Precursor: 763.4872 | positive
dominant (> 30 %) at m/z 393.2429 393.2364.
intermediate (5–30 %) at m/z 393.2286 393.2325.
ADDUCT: [2M+Na]+
NEUTRAL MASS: 370.2481
FORMULA: C20H30N6O
INSTRUMENT: Bruker timsTOF Pro 2
COLLISION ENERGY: 60 eV
CCS: 276.8
